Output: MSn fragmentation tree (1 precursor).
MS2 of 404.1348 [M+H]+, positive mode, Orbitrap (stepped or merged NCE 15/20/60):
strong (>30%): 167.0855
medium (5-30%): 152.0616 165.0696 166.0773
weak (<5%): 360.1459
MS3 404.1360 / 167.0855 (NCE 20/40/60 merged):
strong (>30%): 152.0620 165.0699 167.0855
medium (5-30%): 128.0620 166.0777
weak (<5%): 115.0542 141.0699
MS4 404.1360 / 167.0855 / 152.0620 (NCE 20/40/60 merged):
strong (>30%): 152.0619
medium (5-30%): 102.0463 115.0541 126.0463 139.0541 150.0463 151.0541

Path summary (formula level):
C21H18N5O4+, minus C8H7N5O4 gives C13H11+, minus CH3 gives C12H8+
Formula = C21H17N5O4
Smiles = O=C(O)Cn1cnc2c(NC(=O)OC(c3ccccc3)c3ccccc3)ncnc21
